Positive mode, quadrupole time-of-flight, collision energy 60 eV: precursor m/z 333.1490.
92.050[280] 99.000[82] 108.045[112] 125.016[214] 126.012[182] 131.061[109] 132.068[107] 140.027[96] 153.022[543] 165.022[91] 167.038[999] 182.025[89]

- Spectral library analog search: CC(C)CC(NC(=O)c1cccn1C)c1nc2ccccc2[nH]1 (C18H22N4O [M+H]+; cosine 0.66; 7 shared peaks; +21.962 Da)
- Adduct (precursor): [M+H]+
- Which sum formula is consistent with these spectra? C17H21ClN4O
- Substructure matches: amide; tertiary amine; aniline nitrogen; benzene ring; pyridine; aryl chloride
- Structure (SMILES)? CN(C)Cc1ccc(C(=O)Nc2cccc(Cl)c2N(C)C)cn1
